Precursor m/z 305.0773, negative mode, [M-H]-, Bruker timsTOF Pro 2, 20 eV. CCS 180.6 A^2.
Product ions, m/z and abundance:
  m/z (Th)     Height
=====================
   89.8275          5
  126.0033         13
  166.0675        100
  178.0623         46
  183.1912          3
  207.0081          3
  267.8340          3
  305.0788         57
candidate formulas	C16H19O2PS (+0.8 ppm), C15H15FN2O2S (+2.4 ppm), C20H12F2O (-3.4 ppm), C10H11ClN10 (-3.6 ppm), C9H15ClF4N4O (-8.1 ppm); 60 CHNOPSFCl formulas within 10 ppm
formula	C15H15FN2O2S
smiles	NC(=O)C(CNC(=O)c1ccsc1)Cc1ccc(F)cc1
